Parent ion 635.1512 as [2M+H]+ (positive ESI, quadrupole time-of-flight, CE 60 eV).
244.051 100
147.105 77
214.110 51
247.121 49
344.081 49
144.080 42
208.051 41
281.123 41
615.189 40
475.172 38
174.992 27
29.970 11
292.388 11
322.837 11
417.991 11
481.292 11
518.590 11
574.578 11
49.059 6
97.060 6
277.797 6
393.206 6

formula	C16H15NO4S
precursor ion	C32H31N2O8S2+
fragments	147.105 C10H13N+, 144.080 C10H10N+
smiles	O=C(O)c1cccc(C(=O)N2CCOC(c3ccsc3)C2)c1
